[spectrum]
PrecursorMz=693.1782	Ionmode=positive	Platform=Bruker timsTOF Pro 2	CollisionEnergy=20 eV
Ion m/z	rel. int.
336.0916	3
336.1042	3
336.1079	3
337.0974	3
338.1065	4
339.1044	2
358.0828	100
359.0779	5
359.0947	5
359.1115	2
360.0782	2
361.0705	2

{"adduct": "[2M+Na]+", "neutral_mass": "335.0940", "formula": "C15H17N3O4S"}
